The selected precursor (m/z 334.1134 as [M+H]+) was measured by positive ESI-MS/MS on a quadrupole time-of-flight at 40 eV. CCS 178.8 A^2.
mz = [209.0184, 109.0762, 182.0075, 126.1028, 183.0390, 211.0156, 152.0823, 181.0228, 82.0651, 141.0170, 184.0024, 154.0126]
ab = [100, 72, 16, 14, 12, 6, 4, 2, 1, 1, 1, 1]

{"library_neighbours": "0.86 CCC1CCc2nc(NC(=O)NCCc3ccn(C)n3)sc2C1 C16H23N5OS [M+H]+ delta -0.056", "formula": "C15H16FN5OS", "fragments": "209.0184 C9H6FN2OS+; 183.0390 C8H8FN2S+; 152.0823 C7H10N3O+; 126.1028 C6H12N3+; 109.0762 C6H9N2+", "smiles": "Fc1cc2nc(NC(=O)NCCc3ccn(C)n3)sc2cc1C"}
